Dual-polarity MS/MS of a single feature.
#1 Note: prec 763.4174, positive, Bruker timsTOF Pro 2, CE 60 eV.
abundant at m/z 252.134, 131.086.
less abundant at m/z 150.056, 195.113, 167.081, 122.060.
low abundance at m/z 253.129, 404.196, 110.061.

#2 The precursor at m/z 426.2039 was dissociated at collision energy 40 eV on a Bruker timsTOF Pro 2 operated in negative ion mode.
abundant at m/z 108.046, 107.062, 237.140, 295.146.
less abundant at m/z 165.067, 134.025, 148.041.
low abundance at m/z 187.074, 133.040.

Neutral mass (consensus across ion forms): 381.2051 from 763.4174 as [2M+H]+; 381.2057 from 426.2039 as [M+HCOO]-
1. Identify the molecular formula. C22H27N3O3
2. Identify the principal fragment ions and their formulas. from the [M+HCOO]- precursor, 295.146 C18H19N2O2-, 237.140 C16H17N2-, 165.067 C8H9N2O2-, 108.046 C6H6NO-, 107.062 C6H7N2-
3. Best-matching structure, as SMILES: c1cc(NC(=O)NCCC)cc(OCC(=O)NC2CCCc3ccccc32)c1
